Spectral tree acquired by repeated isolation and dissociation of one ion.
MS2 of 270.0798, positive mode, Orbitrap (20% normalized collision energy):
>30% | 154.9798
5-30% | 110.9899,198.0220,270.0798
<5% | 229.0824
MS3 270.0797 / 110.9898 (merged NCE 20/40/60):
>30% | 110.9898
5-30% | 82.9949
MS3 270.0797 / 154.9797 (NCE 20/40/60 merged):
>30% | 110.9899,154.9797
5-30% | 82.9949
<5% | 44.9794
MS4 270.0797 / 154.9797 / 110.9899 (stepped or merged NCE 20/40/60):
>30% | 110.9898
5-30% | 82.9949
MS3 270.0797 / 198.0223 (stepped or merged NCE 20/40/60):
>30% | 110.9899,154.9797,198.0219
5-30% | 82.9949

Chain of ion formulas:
C12H16NO4S+, minus C7H13NO3 gives C5H3OS+
C12H16NO4S+, minus C6H13NO gives C6H3O3S+, minus CO2 gives C5H3OS+
C12H16NO4S+, minus C4H8O gives C8H8NO3S+
- Adduct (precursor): [M+H]+
- Best-fit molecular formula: C12H15NO4S
- Connectivity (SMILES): CCC1COCCN1C(=O)c1ccc(C(=O)O)s1
